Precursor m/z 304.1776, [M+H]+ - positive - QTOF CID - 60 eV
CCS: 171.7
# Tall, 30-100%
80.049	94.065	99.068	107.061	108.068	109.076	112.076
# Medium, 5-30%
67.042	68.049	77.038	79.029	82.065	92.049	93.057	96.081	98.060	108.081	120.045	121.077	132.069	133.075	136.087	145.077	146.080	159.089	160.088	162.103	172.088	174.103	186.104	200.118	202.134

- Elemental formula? C15H21N5O2
- Please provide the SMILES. Cc1cnc(CN2CCCC(O)(Cc3nc(C)no3)C2)nc1
